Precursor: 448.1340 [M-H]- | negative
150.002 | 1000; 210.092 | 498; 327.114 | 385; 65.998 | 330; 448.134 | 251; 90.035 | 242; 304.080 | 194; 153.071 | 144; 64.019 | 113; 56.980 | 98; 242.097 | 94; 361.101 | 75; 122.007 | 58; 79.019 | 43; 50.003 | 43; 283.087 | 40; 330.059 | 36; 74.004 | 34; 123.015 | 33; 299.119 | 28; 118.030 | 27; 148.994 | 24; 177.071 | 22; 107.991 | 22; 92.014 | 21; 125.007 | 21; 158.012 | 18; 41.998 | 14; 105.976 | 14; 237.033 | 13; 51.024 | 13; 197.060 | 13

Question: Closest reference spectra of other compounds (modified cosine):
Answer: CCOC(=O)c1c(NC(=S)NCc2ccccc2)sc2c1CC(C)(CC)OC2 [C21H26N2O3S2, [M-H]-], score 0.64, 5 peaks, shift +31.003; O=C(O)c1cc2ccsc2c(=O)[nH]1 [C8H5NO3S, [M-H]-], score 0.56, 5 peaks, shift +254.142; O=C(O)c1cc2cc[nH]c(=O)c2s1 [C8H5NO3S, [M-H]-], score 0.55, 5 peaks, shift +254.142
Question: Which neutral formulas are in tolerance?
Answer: C24H23N3O4S (+0.8 ppm), C19H18F3N7O3 (-2.3 ppm), C26H24ClNO4 (+4.2 ppm); 121 CHNOPSFCl formulas within 5 ppm
Question: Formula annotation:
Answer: C24H23N3O4S
Question: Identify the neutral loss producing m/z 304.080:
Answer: C5H8N2O3
Question: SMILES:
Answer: CNC(=O)c1c(NC(=O)c2ccc(-c3ccccc3)cc2)sc2c1CCN(C(=O)OC)C2
Question: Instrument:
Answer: Orbitrap ID-X, MSn scans merged into one pseudo-MS2
Question: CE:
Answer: stepped or merged NCE 20/40/45/60
